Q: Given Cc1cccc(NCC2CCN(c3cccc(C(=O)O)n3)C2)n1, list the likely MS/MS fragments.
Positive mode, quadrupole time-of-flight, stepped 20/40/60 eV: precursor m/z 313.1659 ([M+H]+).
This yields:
'313.167','100' '295.157','4' '269.176','25' '267.161','10' '176.130','5' '175.123','5' '163.123','3' '161.108','19'
'159.093','7' '147.093','57' '146.085','3' '133.077','24' '121.077','28' '107.061','31' '92.050','13' '78.034','10'
CCS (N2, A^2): 167.9
